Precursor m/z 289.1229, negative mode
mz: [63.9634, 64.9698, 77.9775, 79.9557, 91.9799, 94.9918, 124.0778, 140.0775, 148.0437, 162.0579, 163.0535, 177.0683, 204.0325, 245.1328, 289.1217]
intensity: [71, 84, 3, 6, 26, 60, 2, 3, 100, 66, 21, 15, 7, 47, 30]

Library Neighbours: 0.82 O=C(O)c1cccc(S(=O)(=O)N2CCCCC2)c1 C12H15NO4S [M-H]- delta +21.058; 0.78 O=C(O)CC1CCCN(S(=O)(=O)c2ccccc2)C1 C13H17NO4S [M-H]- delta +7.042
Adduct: [M-H]-
Candidate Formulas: C10H16F2N6O2 (-0.4 ppm), C12H22N2O4S (+0.5 ppm), C12H19F5O2 (-1.2 ppm), C15H21F3S (-4.9 ppm), C10H21F3N2O2S (+8.9 ppm); 29 CHNOPSFCl formulas within 10 ppm
Formula: C12H22N2O4S
Fragments: 162.0579 C6H12NO2S-, 148.0437 C5H10NO2S-, 94.9918 H3N2O2S-, 64.9698 HO2S-, 63.9634 O2S-
Smiles: CC1CN(S(=O)(=O)N2CCCC2C)CCC1C(=O)O
Name: 3-methyl-1-[(2-methylpyrrolidin-1-yl)sulfonyl]piperidine-4-carboxylic acid
Instrument: Bruker timsTOF Pro 2
Collision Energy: 40 eV
Ccs: 167.3
